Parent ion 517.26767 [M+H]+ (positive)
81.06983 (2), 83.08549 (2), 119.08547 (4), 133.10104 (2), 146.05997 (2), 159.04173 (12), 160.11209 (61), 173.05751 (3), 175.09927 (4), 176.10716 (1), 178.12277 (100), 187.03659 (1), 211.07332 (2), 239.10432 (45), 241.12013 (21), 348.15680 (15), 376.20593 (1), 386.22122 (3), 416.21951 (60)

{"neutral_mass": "516.2600", "formula": "C29H35F3N2O3", "precursor_ion": "C29H36F3N2O3+", "smiles": "CCc1cc(C(C)=NOCc2ccc(C3CCCCC3)c(C(F)(F)F)c2)ccc1CN1CC(C(=O)O)C1", "name": "Siponimod", "instrument": "Orbitrap ID-X", "collision_energy": "NCE 30"}
